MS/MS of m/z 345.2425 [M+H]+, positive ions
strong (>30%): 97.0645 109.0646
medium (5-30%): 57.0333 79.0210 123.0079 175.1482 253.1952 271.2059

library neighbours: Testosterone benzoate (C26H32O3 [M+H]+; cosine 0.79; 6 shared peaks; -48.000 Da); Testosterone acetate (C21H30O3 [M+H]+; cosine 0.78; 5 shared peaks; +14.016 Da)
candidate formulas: C22H32O3 (+0.2 ppm), C20H34F2S (+0.9 ppm), C15H32N6OS (-1.8 ppm), C16H33N4O2P (+3.2 ppm); 9 CHNOPSFCl formulas within 5 ppm
formula: C22H32O3
class: Steroid esters
groups: ester; ketone; steroid-type tetracycle
name: testosterone propionate
smiles: CCC(=O)OC1CCC2C3CCC4=CC(=O)CCC4(C)C3CCC12C
instrument: Orbitrap ID-X
collision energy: NCE 30
